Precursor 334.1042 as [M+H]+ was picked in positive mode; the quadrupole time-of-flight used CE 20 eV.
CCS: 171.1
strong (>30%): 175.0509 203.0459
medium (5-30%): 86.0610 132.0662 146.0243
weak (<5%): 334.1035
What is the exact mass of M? 333.0961. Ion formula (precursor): C15H16N3O6+. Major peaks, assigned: 203.0459 C10H7N2O3+; 175.0509 C9H7N2O2+; 146.0243 C8H4NO2+; 132.0662 C5H10NO3+; 86.0610 C4H8NO+. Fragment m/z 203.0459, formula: C10H7N2O3+. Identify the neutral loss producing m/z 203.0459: C5H9NO3. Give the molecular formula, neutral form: C15H15N3O6. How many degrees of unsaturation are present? 10. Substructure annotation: carboxylic acid; amide; benzene ring; morpholine; pyrimidine. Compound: 4-[2-(2,4-dioxo-1,2,3,4-tetrahydroquinazolin-3-yl)acetyl]morpholine-3-carboxylic acid. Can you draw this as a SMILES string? C1(C(=O)O)COCCN1C(=O)Cn1c(=O)[nH]c2ccccc2c1=O.
